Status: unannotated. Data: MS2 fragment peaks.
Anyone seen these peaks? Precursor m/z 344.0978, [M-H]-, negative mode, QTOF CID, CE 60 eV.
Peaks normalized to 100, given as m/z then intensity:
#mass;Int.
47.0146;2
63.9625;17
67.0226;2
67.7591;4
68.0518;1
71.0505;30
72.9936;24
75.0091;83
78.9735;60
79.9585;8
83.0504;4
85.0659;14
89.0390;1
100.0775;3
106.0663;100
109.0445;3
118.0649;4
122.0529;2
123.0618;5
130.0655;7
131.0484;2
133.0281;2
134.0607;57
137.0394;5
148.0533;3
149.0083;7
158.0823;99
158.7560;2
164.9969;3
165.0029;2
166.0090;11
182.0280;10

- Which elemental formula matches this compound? C15H20FNO5S
- Functional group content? carboxylic acid, sulfonamide, benzene ring, piperidine, aryl fluoride
- Inferred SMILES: Cc1ccc(CS(=O)(=O)N2CCC(OCC(=O)O)CC2)c(F)c1
